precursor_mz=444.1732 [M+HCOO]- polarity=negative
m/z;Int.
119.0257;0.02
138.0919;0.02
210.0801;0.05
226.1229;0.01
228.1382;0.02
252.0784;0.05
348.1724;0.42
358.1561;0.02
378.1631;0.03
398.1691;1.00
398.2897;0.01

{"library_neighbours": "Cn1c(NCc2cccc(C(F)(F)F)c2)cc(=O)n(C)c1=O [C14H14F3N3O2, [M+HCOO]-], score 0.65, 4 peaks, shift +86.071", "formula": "C22H23F2N3O2", "rdbe": "12", "smiles": "O=C(Nc1ccncc1)c1ccc(CNC(=O)C2CCCC3(C2)CC3(F)F)cc1", "instrument": "Bruker timsTOF Pro 2", "collision_energy": "20/40/60 eV combined", "ccs": "207.0"}
